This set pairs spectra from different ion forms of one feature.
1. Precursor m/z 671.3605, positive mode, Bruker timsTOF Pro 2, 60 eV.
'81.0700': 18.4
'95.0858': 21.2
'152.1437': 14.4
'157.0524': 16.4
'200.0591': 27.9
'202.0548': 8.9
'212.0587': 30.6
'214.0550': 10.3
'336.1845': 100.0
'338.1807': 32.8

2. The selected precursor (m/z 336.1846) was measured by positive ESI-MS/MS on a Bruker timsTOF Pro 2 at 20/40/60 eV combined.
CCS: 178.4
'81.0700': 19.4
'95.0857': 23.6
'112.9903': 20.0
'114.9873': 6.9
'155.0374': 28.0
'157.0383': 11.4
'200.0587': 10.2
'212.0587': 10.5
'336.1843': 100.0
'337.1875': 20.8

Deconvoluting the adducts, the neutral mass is 335.1766 from 671.3605 as [2M+H]+; 335.1773 from 336.1846 as [M+H]+.
Q: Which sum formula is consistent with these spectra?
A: C18H26ClN3O
Q: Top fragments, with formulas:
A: from the [2M+H]+ precursor, 336.1845 C18H27ClN3O+; 212.0587 C9H11ClN3O+; 200.0591 C8H11ClN3O+; 95.0858 C7H11+; 81.0700 C6H9+
Q: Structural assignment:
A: CC(C)c1ncc(Cl)c(C(=O)N2CCCCC3CCCCC32)n1
